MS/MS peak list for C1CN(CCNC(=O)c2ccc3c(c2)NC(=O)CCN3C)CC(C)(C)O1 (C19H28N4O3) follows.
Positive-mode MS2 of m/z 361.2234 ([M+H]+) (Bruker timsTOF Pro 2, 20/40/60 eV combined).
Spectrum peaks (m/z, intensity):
30-100%: 361.225 [C19H29N4O3+], 246.125 [C13H16N3O2+], 203.082 [C11H11N2O2+]. 5-30%: 175.087 [C10H11N2O+], 133.077 [C8H9N2+]. 0-5%: 147.092 [C9H11N2+], 121.077 [C7H9N2+].
CCS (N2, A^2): 196.2
